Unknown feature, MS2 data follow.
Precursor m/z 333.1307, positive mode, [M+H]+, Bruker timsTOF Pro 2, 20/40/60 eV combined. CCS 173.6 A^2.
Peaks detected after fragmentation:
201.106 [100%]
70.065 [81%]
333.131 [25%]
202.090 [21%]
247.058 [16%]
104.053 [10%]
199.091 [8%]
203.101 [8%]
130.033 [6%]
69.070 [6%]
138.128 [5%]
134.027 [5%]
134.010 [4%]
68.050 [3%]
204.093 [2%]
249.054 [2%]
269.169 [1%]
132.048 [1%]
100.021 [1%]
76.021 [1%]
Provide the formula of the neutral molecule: C14H24N2O3S2
Present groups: amide; sulfonamide; thioether; pyrrolidine
Proposed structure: O=C(C1CCCN1S(=O)(=O)C1CCCC1)N1CCSCC1
